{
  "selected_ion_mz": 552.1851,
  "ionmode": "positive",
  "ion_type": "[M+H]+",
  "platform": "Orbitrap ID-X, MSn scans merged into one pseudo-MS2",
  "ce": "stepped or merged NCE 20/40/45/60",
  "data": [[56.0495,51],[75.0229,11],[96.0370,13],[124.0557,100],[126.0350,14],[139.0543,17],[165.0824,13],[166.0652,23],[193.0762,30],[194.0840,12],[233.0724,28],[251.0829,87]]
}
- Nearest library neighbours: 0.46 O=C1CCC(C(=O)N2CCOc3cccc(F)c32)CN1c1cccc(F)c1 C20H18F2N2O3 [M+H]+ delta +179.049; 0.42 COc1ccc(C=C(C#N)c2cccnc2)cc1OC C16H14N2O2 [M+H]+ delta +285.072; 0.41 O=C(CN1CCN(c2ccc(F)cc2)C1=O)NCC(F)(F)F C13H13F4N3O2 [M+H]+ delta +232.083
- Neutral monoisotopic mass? 551.1769
- Assigned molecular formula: C31H23F2N5O3
- What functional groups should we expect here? amide, benzene ring, pyridine, pyrazole, aryl fluoride
- Resolved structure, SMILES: Cc1c(C(=O)Nc2ccc(Oc3ccnc4[nH]cc(-c5ccccc5)c34)c(F)c2)c(=O)n(-c2ccc(F)cc2)n1C
